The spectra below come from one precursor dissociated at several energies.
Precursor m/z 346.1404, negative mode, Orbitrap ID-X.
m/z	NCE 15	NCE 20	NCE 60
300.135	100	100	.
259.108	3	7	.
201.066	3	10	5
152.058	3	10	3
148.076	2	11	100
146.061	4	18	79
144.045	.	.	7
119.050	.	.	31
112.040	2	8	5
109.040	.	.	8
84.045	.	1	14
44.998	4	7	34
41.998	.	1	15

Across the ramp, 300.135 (C16H18N3O3-) is the base peak at the low end and 148.076 (C9H10NO-) at the high end.
Identify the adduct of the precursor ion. [M+HCOO]-. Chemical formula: C16H19N3O3. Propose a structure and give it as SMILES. CCc1onc(C)c1NC(=O)N1CCc2ccc(O)cc2C1.
